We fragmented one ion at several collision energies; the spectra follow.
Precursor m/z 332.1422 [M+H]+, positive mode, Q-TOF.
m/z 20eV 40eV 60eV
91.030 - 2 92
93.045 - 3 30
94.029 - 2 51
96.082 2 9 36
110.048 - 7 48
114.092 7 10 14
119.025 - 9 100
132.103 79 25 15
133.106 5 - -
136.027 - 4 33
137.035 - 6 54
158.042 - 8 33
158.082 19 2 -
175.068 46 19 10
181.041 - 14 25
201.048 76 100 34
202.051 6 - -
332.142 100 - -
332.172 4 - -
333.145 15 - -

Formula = C14H19F2N3O4
Smiles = O=C(Nc1cccc(OCC(F)F)n1)N1CC(CO)CC1CO
